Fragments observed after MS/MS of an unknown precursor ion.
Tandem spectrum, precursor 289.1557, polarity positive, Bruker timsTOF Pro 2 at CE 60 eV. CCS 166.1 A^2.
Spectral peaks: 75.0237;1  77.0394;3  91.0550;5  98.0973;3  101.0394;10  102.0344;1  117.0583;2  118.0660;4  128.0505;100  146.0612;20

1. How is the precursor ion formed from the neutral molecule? [M+H]+
2. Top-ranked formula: C16H20N2O3
3. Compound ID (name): 4-(4-hydroxy-3-methylpiperidine-1-carbonyl)-1,2,3,4-tetrahydroquinolin-2-one
4. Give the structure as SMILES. CC1CN(C(=O)C2CC(=O)Nc3ccccc32)CCC1O
